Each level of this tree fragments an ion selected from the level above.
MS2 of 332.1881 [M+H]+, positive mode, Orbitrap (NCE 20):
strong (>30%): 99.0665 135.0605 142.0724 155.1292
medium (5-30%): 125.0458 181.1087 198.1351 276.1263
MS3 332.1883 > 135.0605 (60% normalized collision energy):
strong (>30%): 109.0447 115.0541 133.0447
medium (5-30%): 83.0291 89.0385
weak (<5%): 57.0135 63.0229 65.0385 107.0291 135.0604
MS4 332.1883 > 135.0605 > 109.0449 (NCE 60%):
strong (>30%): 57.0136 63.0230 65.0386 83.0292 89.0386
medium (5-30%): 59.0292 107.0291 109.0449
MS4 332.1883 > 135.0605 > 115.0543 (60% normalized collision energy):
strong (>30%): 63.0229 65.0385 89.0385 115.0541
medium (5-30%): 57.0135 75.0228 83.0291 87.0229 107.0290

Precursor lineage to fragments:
C17H23FN5O+ -(C8H15N5O)-> C9H8F+ -(C2H2)-> C7H6F+
C17H23FN5O+ -(C8H15N5O)-> C9H8F+ -(FH)-> C9H7+
FORMULA	C17H22FN5O
SMILES	CC(C)(C)n1ncnc1CNC(=O)NC1CCc2cc(F)ccc21
